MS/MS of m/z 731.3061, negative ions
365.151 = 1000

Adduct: [2M-H]-
Formula: C21H22N2O4
Fragments: 365.151 C21H21N2O4-
Instrument: Bruker timsTOF Pro 2
Collision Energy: 20 eV
Ccs: 268.6
